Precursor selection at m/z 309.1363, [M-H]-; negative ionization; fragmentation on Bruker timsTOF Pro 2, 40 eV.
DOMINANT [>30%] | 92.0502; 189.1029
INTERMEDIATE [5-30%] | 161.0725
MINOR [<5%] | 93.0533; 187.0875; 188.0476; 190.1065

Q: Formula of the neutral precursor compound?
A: C17H18N4O2
Q: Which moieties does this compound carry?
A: amide; urea; benzene ring; pyridine; pyrrolidine
Q: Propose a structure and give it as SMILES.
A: O=C(Nc1ccccc1)C1CCCN1C(=O)Nc1ccncc1
